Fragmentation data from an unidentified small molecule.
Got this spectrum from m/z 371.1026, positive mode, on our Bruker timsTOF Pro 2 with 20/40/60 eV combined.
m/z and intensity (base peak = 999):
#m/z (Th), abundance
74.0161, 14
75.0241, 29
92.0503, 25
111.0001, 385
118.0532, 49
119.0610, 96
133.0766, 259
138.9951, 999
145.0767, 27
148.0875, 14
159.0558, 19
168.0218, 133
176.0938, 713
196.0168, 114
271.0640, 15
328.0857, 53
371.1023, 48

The [M+H]+ assignment implies a neutral mass of 371.1026 - 1.0073 = 370.0953 Da.
Taking C17H15ClN6O2 from the 145 candidates at 10 ppm (+2.2 ppm error, RDBE 13).
Fragment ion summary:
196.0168 C9H7ClNO2+, loss of C8H9N5
176.0938 C8H10N5+, loss of C9H6ClNO2
168.0218 C8H7ClNO+, loss of C9H9N5O
138.9951 C7H4ClO+, loss of C10H12N6O
133.0766 C8H9N2+, loss of C9H7ClN4O2
119.0610 C7H7N2+, loss of C10H9ClN4O2
118.0532 C7H6N2+, loss of C10H10ClN4O2
111.0001 C6H4Cl+, loss of C11H12N6O2
Substructures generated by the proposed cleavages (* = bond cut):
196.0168 *C(=O)CNC(=O)c1cccc(Cl)c1
176.0938 *Nc1cccc(-c2nnnn2C)c1
168.0218 *CNC(=O)c1cccc(Cl)c1
138.9951 *C(=O)c1cccc(Cl)c1
The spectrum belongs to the C17H15ClN6O2 compound Cn1nnnc1-c1cccc(NC(=O)CNC(=O)c2cccc(Cl)c2)c1.
